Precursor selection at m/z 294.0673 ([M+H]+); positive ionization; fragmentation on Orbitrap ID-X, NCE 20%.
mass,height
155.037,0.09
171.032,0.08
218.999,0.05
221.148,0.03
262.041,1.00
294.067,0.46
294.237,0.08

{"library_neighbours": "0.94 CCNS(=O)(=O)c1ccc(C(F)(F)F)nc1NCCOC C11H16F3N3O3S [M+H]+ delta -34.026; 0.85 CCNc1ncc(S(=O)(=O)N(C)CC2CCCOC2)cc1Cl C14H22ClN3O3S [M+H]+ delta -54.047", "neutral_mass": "293.0601", "candidate_formulas": "C10H16ClN3O3S (-0.2 ppm), C9H16N3O4PS (+0.4 ppm), C8H18ClFNO5P (+1.7 ppm), C10H13ClF5NO (-1.9 ppm); 24 CHNOPSFCl formulas within 5 ppm", "formula": "C10H16ClN3O3S", "precursor_ion": "C10H17ClN3O3S+", "fragments": "262.041 C9H13ClN3O2S+; 218.999 C7H8ClN2O2S+; 155.037 C7H8ClN2+", "smiles": "CCNc1ncc(S(=O)(=O)NCCOC)cc1Cl"}
